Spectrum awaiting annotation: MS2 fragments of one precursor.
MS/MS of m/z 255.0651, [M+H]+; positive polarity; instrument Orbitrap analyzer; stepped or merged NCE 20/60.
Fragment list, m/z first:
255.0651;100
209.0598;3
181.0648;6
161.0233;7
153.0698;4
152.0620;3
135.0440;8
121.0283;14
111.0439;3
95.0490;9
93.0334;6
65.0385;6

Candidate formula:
C15H10O4
Translate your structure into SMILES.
c12ccccc1c(=O)cc(-c1ccc(O)c(O)c1)o2
Substance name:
3',4'-Dihydroxyflavone
